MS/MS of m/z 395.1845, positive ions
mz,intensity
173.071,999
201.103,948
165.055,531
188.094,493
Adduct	[M]+
Candidate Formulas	C22H25N3O4 (+1.4 ppm), C15H22F5N7 (-1.6 ppm), C10H28F2N7O5P (-1.8 ppm), C14H29N5O6S (+3.0 ppm), C18H29F3NO3P (+3.4 ppm); 42 CHNOPSFCl formulas within 5 ppm
Formula	C22H25N3O4
Fragments	201.103 C12H13N2O+, 188.094 C11H12N2O+, 173.071 C10H9N2O+, 165.055 C9H9O3+
Class	Piperazines
Smiles	COc1ccc(C(=O)N2CCN(c3ccc4c(c3)CCC(=O)N4)CC2)cc1OC
Name	vesnarinone
Instrument	Orbitrap ID-X
Collision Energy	stepped or merged NCE 20/30/60
